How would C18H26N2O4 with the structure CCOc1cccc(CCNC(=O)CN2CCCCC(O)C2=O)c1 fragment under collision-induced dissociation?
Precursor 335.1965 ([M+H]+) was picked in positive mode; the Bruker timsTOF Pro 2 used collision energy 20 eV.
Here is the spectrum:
#Mass I(rel) assignment
114.092 0.07 C6H12NO+
142.087 0.30 C7H12NO2+
170.082 1.00 C8H12NO3+
Collision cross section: 173.6
